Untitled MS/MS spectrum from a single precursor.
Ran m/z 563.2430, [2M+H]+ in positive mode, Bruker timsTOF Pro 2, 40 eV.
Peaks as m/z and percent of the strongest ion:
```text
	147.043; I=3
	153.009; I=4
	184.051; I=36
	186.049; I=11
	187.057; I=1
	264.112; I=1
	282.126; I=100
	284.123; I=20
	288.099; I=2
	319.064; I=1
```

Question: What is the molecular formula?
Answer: C15H20ClNO2
Question: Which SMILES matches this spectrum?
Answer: Cc1c(Cl)cccc1C(=O)N(C)C1CCC(O)CC1
